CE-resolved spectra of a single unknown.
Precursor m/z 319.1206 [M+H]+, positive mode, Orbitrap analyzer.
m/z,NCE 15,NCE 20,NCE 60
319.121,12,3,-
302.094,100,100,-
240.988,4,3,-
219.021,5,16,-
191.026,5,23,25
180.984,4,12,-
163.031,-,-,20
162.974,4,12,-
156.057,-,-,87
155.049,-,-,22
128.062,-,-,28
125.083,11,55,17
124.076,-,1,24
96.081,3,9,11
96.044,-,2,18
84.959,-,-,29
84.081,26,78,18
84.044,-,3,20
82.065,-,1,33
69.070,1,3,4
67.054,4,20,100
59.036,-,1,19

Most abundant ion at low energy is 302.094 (C17H17ClNO2+); at high energy it is 67.054 (C5H7+).
Formula: C17H19ClN2O2
Smiles: NC(CNC(=O)COc1ccc(Cl)c2ccccc12)C1CC1
